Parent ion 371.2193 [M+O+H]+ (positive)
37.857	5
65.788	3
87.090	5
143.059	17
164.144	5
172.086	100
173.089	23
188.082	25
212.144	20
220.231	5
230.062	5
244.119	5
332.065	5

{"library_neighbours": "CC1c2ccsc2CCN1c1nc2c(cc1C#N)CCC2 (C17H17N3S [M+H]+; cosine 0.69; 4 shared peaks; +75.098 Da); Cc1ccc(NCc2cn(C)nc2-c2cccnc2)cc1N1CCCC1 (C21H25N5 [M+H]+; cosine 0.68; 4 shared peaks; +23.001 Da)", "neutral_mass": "354.2168", "candidate_formulas": "C11H28ClFN10 (0.0 ppm), C19H26N6O (+0.8 ppm), C19H31FN2OS (+8.5 ppm); 36 CHNOPSFCl formulas within 10 ppm", "formula": "C19H26N6O", "fragments": "172.086 C10H10N3+, 143.059 C9H7N2+, 87.090 C4H11N2+", "smiles": "CC(C)N1C(=O)NC2CN(Cc3cn(C)nc3-c3cccnc3)CCC21", "instrument": "Bruker timsTOF Pro 2", "collision_energy": "20 eV", "ccs": "191.5"}
